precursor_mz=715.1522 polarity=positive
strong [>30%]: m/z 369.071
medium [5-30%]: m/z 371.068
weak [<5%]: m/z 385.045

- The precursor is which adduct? [2M+Na]+
- Formula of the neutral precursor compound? C14H14ClF3N4O
- Instrument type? Bruker timsTOF Pro 2
- Which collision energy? 20 eV
- Collision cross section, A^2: 241.3
